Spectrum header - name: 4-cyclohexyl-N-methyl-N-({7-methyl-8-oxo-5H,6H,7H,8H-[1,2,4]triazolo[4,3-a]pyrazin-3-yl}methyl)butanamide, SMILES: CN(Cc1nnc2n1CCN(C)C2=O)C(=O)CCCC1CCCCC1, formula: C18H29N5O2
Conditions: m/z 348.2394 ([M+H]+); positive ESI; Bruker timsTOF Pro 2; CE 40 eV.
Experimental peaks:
(79.0548 3) [C6H7+]
(93.0702 5) [C7H9+]
(107.0861 5) [C8H11+]
(128.0823 11)
(135.1176 17) [C10H15+]
(153.0777 48) [C6H9N4O+]
(196.1198 4) [C8H14N5O+]
(305.1988 7) [C16H25N4O2+]
(348.2398 100) [C18H30N5O2+]
